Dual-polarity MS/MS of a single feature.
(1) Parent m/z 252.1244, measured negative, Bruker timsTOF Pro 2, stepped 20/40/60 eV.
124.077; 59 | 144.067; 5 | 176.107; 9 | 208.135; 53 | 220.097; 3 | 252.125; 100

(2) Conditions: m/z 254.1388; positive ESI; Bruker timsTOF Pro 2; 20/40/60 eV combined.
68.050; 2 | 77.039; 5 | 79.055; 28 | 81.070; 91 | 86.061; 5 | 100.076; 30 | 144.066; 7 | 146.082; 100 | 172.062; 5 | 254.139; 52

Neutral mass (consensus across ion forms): 253.1317 from 252.1244 as [M-H]-; 253.1315 from 254.1388 as [M+H]+
Formula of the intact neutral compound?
C13H19NO4
Which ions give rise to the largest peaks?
from the [M+H]+ precursor, 146.082 C6H12NO3+, 144.066 C6H10NO3+, 100.076 C5H10NO+, 81.070 C6H9+, 79.055 C6H7+
Resolved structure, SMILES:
COC1(C(=O)O)CCN(C(=O)C2CC3CC3C2)C1
